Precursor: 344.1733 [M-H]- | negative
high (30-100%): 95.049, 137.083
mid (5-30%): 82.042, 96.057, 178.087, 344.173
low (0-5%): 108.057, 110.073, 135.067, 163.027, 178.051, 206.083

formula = C17H23N5O3
fragments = 137.083 C6H9N4-, 95.049 C6H7O-, 82.042 C3H4N3-
smiles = CCOc1cc(CNC(=O)N2CCn3nc(C)nc3C2)ccc1OC
instrument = Bruker timsTOF Pro 2
collision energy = stepped 20/40/60 eV
ccs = 189.1
